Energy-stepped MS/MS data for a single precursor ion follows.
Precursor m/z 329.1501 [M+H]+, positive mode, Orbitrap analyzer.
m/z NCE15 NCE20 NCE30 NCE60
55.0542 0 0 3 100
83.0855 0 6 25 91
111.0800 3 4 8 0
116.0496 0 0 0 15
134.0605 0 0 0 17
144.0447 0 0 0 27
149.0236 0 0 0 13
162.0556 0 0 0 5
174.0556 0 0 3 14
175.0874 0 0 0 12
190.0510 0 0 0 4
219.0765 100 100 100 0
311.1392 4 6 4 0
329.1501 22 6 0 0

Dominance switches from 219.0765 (C11H11N2O3+) to 55.0542 (C4H7+) across the collision energy range.
{"fragments": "219.0765 C11H11N2O3+, 175.0874 C10H11N2O+, 174.0556 C10H8NO2+, 144.0447 C9H6NO+, 116.0496 C8H6N+, 83.0855 C6H11+, 55.0542 C4H7+", "formula": "C18H20N2O4", "smiles": "O=C(CC1CCCC1)NCc1cc(-c2ccc3c(c2)OCO3)on1"}
